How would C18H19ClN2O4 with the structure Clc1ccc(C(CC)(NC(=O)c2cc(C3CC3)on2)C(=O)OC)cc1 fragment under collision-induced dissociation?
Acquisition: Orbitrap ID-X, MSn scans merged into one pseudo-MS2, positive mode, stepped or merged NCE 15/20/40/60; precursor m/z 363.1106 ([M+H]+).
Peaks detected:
Mz: [155.0258, 154.0498, 91.0542, 153.0659, 138.9945, 69.0334, 65.0385, 59.0491, 211.0522, 116.0620, 183.0572, 125.0152]
I: [1000, 648, 463, 306, 294, 253, 144, 136, 126, 119, 115, 103]
assignment: ["C8H8ClO+", null, null, "C7H9N2O2+", null, "C4H5O+", null, null, "C11H12ClO2+", "C9H8+", "C10H12ClO+", "C7H6Cl+"]
